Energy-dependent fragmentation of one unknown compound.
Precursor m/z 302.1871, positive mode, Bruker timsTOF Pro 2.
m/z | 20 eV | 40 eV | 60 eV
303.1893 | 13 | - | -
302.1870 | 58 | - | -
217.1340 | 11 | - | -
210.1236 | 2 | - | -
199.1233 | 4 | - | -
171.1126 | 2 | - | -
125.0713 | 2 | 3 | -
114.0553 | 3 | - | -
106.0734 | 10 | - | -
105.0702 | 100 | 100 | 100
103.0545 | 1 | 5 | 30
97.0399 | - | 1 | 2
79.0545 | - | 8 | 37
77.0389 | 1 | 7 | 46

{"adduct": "[M+H]+", "fragments": "105.0702 C8H9+, 103.0545 C8H7+, 79.0545 C6H7+, 77.0389 C6H5+", "formula": "C17H23N3O2", "smiles": "CCn1cc(OC2COCC2NCc2cccc(C)c2)cn1"}
